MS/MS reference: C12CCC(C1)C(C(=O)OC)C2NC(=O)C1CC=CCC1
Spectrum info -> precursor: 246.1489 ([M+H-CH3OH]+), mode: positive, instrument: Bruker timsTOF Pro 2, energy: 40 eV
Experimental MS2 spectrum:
>30% at m/z 81.070 [C6H9+] 93.034 [C6H5O+] 110.060 [C6H8NO+] 121.065 [C8H9O+] 138.091 [C8H12NO+].
5-30% at m/z 65.039 [C5H5+] 67.055 [C5H7+] 72.044 [C3H6NO+] 77.039 [C6H5+] 79.054 [C6H7+] 91.054 [C7H7+] 93.070 [C7H9+].
<5% at m/z 96.045 [C5H6NO+] 110.096 [C7H12N+].
Collision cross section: 155.5
